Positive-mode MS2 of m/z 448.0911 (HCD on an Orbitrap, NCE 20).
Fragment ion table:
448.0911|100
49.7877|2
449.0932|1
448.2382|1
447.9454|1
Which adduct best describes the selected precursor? [M+H]+
Calculate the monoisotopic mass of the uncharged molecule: 447.0842
Q: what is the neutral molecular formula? C21H22ClN3O2S2
